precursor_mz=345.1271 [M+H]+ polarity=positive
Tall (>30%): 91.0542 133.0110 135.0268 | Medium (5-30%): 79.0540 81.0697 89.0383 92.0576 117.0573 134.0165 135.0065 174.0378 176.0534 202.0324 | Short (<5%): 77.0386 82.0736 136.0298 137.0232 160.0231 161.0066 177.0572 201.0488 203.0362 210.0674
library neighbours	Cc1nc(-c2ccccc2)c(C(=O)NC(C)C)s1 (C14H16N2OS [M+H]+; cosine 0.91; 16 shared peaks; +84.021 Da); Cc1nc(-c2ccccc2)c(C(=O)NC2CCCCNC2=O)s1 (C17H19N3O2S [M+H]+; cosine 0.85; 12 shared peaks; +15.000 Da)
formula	C18H20N2O3S
rdbe	10
smiles	Cc1nc(-c2ccccc2)c(C(=O)NC2CCC(C(=O)O)CC2)s1
name	4-(2-methyl-4-phenyl-1,3-thiazole-5-amido)cyclohexane-1-carboxylic acid
instrument	Bruker timsTOF Pro 2
collision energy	60 eV
ccs	180.7
